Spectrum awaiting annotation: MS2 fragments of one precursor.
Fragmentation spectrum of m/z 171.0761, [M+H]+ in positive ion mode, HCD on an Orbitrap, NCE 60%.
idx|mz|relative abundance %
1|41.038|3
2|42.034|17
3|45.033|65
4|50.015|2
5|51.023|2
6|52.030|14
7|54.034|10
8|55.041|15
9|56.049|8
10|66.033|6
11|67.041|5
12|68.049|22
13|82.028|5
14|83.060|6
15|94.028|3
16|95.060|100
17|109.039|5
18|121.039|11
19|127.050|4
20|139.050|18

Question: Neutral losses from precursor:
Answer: CH4O (methanol) to 139.050
Question: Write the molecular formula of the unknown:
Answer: C7H10N2O3
Question: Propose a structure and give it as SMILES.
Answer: O=C(O)c1cn(C)nc1COC
Question: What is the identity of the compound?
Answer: 3-(methoxymethyl)-1-methyl-1H-pyrazole-4-carboxylic acid
